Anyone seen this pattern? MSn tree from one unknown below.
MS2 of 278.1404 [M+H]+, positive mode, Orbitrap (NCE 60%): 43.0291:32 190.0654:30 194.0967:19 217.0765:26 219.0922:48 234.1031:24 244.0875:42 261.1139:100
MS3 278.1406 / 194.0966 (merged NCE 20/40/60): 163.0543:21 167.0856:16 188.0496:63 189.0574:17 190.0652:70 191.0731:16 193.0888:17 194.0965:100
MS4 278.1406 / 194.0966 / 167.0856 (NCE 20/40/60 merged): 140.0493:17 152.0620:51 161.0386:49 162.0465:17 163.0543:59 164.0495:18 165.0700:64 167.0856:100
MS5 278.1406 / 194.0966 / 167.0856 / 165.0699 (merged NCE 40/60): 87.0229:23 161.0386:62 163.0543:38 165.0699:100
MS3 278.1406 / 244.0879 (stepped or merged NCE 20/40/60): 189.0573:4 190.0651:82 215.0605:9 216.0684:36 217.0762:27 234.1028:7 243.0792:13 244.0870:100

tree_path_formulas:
C16H16N5+, minus C2H4N4 gives C14H12N+, minus CHN gives C13H11+, minus H2 gives C13H9+
C16H16N5+, minus H6N2 gives C16H10N3+
{"formula": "C16H15N5", "class": "Organoheterocyclic compounds > Indoles and derivatives > Indoles", "smiles": "N=C(N)c1ccc(-c2cc3ccc(C(=N)N)cc3[nH]2)cc1", "name": "dapi"}
